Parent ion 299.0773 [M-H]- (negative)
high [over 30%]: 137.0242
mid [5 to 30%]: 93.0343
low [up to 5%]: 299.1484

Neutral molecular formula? C13H16O8
Losses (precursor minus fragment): C6H10O5 (an anhydrohexose) to 137.0242
Count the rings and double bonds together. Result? 6
State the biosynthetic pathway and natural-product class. Shikimates and Phenylpropanoids; Phenolic acids (C6-C1)
Name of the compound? 4-(beta-D-glucosyloxy)benzoic acid
What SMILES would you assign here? O=C(O)c1ccc(OC2OC(CO)C(O)C(O)C2O)cc1
What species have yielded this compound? Pinus densiflora, Picea abies and others
Instrument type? Orbitrap ID-X
Collision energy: NCE 20
